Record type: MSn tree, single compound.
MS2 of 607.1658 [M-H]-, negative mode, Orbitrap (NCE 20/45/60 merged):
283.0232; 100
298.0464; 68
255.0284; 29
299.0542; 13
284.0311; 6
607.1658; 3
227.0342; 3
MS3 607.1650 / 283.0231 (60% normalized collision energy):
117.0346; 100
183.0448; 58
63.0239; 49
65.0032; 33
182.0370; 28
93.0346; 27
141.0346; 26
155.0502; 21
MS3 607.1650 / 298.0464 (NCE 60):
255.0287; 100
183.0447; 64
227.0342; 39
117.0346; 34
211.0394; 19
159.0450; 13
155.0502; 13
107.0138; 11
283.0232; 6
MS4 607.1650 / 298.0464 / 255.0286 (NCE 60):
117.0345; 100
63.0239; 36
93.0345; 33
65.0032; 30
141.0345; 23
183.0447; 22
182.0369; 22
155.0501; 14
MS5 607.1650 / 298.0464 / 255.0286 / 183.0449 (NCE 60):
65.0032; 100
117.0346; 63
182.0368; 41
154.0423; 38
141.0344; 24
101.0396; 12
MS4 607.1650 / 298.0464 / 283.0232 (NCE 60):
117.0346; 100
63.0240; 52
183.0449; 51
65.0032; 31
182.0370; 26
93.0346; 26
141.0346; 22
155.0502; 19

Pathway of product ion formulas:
C28H31O15-, minus C13H24O9 gives C15H7O6-
C28H31O15-, minus C12H21O9 gives C16H10O6-, minus C2H3O gives C14H7O5-
C28H31O15-, minus C12H21O9 gives C16H10O6-, minus CH3 gives C15H7O6-
Top-ranked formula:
C28H32O15
Biosynthetic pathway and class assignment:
Shikimates and Phenylpropanoids > Flavonoids > Flavonols
Putative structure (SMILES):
COc1ccc(-c2oc3cc(OC4OC(C)C(O)C(O)C4O)cc(O)c3c(=O)c2OC2OC(CO)C(O)C(O)C2O)cc1
